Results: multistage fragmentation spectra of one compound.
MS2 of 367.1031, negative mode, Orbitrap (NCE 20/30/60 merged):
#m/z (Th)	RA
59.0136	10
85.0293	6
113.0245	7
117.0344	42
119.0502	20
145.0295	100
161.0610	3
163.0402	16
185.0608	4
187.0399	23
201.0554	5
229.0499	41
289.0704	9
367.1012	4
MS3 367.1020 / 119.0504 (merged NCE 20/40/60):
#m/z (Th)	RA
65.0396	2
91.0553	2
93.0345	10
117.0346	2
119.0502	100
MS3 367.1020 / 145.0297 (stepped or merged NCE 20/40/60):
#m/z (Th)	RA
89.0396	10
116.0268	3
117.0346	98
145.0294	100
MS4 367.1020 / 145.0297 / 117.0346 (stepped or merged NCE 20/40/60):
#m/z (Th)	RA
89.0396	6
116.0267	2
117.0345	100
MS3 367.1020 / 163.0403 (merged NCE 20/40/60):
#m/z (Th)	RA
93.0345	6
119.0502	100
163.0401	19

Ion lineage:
C17H19O9-, minus C9H12O8 gives C8H7O-
C17H19O9-, minus C8H14O7 gives C9H5O2-, minus CO gives C8H5O-
C17H19O9-, minus C8H12O6 gives C9H7O3-
1. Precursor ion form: [M-H]-
2. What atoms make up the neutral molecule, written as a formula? C17H20O9
3. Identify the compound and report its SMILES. CC(=O)OC1C(O)C(CO)OC(O)C1OC(=O)C=Cc1ccc(O)cc1
